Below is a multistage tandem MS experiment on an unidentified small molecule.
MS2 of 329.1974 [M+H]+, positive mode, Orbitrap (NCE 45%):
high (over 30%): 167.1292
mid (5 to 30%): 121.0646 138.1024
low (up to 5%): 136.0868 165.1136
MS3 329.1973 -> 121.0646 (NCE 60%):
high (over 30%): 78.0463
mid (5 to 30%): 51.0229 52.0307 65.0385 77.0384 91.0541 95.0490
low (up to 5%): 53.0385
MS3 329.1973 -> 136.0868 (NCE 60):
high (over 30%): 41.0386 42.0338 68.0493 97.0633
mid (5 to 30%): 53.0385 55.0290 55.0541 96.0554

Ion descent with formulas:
C18H25N4O2+ -(C10H16N4O)-> C8H9O+
C18H25N4O2+ -(C11H15NO2)-> C7H10N3+
Question: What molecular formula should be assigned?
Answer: C18H24N4O2
Question: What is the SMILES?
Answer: COc1ccc(CCC(=O)N2CCCC(c3n[nH]c(C)n3)C2)cc1
Question: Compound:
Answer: 3-(4-METHOXYPHENYL)-1-[3-(5-METHYL-4H-1,2,4-TRIAZOL-3-YL)PIPERIDIN-1-YL]PROPAN-1-ONE
